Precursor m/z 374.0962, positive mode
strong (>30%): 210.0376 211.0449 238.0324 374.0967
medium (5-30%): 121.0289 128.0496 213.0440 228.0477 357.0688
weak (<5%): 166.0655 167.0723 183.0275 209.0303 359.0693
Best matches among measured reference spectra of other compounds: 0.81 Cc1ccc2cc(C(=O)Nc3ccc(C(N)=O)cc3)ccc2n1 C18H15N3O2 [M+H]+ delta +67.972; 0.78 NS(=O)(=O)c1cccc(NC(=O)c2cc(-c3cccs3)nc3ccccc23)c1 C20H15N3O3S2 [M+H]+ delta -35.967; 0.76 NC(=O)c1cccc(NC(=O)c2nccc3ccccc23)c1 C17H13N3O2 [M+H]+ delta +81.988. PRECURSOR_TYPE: [M+H]+. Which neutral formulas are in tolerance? C21H15N3O2S (+1.1 ppm), C9H15F3N7O4P (+3.8 ppm), C13H13F6N3O3 (+7.5 ppm), C12H22F2N3O2PS2 (+8.1 ppm); 133 CHNOPSFCl formulas within 10 ppm. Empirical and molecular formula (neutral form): C21H15N3O2S. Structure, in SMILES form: NC(=O)c1ccc(NC(=O)c2cc(-c3cccs3)nc3ccccc23)cc1. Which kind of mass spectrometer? Bruker timsTOF Pro 2. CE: stepped 20/40/60 eV. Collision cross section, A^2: 192.7.
